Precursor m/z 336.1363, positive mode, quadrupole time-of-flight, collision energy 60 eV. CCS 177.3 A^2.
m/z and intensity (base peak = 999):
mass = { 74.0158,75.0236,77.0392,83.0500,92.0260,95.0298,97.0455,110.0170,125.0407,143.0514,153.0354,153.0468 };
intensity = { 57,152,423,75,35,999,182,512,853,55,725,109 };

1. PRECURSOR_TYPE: [M+H]+
2. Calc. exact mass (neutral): 335.1281
3. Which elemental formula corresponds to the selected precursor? C16H19FN3O4+
4. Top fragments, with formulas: 153.0354 C8H6FO2+, 125.0407 C7H6FO+, 97.0455 C6H6F+, 95.0298 C6H4F+, 83.0500 C5H7O+
5. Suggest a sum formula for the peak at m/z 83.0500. C5H7O+
6. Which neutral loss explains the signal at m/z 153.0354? C8H13N3O2
7. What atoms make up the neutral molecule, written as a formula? C16H18FN3O4
8. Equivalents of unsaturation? 9
9. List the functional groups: amide; methoxy; benzene ring; aryl fluoride
10. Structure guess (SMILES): COc1cc(C(=O)NCC2CCOC2c2nc(C)no2)ccc1F
